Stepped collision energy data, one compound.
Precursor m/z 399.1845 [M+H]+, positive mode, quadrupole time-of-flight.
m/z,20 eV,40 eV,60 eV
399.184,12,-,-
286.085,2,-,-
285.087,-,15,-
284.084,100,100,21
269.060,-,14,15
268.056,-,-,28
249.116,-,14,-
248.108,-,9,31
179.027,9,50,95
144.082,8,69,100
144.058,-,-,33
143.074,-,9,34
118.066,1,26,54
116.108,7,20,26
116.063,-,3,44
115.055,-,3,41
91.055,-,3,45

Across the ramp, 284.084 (C17H15ClNO+) is the base peak at the low end and 144.082 (C10H10N+) at the high end.
Fragments	284.084 C17H15ClNO+, 268.056 C16H11ClNO+, 248.108 C17H14NO+, 179.027 C10H8ClO+, 144.082 C10H10N+, 143.074 C10H9N+, 118.066 C8H8N+, 116.108 C6H14NO+
Formula	C23H27ClN2O2
Smiles	OCC1CCN(Cc2ccccc2NCC2=Cc3cc(Cl)ccc3OC2)CC1
